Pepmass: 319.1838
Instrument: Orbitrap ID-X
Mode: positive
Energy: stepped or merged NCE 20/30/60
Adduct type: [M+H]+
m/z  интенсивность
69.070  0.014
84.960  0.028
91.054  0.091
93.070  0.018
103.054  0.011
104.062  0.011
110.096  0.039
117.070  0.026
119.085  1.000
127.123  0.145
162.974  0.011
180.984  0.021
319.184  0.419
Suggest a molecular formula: C18H26N2OS. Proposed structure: Cc1cc(C)cc(CSCC(=O)NN=C2CCCCCC2)c1.
